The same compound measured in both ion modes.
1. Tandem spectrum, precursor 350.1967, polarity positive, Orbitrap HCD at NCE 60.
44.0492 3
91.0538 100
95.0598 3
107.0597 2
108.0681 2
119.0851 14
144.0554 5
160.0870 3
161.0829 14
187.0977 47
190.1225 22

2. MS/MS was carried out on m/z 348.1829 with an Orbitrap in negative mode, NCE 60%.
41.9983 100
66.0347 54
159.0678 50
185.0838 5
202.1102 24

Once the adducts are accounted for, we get 349.1894 from 350.1967 as [M+H]+, 349.1902 from 348.1829 as [M-H]-.
Q: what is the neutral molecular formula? C20H23N5O. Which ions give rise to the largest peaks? from the [M-H]- precursor, 202.1102 C10H12N5-, 185.0838 C10H9N4-, 159.0678 C8H7N4-, 66.0347 C4H4N-, 41.9983 CNO-. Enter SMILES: CCC(C(=O)NCCNc1ccc(-n2cccc2)nn1)c1ccccc1.
